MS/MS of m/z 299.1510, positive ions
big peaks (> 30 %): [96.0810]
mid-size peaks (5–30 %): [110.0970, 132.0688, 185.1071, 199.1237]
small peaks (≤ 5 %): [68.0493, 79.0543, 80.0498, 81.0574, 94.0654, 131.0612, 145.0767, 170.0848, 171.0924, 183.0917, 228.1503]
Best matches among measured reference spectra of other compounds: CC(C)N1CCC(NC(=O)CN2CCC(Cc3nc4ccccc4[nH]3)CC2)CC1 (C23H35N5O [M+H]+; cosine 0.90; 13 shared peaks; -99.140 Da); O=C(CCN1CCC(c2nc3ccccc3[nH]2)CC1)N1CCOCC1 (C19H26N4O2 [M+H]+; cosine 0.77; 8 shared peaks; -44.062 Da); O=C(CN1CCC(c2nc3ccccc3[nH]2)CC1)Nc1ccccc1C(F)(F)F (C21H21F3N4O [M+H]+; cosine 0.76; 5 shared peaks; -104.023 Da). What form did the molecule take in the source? [M+H-NH3]+. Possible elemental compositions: C16H21N5O2 (+2.4 ppm), C12H26FNO7 (+3.0 ppm), C13H25N5O2S (-8.3 ppm), C13H22F5N3 (-9.9 ppm); 24 CHNOPSFCl formulas within 10 ppm. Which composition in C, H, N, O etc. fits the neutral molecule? C16H21N5O2. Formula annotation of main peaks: 199.1237 C13H15N2+; 185.1071 C12H13N2+; 171.0924 C11H11N2+; 145.0767 C9H9N2+; 132.0688 C8H8N2+; 110.0970 C7H12N+; 96.0810 C6H10N+; 94.0654 C6H8N+. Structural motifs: amide, imide, tertiary amine, urea, benzene ring, piperidine, imidazole. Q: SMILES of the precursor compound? NC(=O)NC(=O)CN1CCC(Cc2nc3ccccc3[nH]2)CC1. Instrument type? Bruker timsTOF Pro 2. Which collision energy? 40 eV. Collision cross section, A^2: 166.5.
